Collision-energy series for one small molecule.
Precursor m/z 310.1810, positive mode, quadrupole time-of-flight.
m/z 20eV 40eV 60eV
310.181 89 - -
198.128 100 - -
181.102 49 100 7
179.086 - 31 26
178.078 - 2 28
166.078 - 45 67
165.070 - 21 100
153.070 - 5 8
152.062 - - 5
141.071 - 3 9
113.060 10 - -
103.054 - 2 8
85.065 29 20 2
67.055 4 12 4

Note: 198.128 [C14H16N+] is the top peak at low CE, replaced by 165.070 [C13H9+] once the energy is high.
So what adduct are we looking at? [M+H]+. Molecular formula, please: C20H23NO2. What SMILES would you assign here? c1ccc(CCNC(=O)C2CCOCC2)cc1-c1ccccc1.
